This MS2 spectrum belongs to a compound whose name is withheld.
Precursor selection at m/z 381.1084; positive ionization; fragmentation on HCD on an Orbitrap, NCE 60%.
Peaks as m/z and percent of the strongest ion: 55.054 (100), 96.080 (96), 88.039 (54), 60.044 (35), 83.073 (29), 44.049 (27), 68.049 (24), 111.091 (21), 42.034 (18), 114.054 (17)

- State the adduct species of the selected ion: [M+H]+
- Mass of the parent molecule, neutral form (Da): 380.1018
- Looking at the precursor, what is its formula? C15H20F3N2O4S+
- Main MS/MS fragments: 96.080 C6H10N+; 88.039 C3H6NO2+; 55.054 C4H7+
- Deduce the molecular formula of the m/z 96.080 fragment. C6H10N+
- What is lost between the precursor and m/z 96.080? C9H10F3NO4S
- Based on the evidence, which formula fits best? C15H19F3N2O4S
- What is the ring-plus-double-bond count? 6
- Functional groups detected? carboxylic acid; tertiary amine; sulfonamide; benzene ring; piperidine; trifluoromethyl
- Proposed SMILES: O=C(O)CN1CCC(NS(=O)(=O)c2ccc(C(F)(F)F)cc2C)CC1
